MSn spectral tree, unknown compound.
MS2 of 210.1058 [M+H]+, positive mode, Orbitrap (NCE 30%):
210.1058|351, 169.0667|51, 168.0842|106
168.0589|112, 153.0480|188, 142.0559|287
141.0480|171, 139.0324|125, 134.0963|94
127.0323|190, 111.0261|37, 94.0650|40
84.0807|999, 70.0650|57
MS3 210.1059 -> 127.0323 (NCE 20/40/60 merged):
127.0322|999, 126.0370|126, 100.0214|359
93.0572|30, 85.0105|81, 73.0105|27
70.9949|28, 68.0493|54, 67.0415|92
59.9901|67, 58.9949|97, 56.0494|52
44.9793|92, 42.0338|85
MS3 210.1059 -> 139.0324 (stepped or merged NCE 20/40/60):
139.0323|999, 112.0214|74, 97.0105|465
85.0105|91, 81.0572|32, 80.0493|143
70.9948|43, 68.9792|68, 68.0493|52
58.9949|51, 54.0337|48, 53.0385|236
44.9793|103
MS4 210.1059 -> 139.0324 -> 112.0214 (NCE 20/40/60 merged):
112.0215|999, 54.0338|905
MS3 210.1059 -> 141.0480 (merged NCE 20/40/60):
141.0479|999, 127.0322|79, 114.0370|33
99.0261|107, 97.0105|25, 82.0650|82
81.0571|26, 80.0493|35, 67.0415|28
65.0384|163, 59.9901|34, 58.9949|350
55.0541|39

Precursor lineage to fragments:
C10H16N3S+ -(C5H9N)-> C5H7N2S+
C10H16N3S+ -(C4H9N)-> C6H7N2S+ -(CHN)-> C5H6NS+
C10H16N3S+ -(C4H7N)-> C6H9N2S+
1. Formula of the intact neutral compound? C10H15N3S
2. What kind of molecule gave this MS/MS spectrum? Organoheterocyclic compounds / Azepines
3. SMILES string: C(C=C)N1CCc2nc(N)sc2CC1
4. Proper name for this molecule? Talipexole
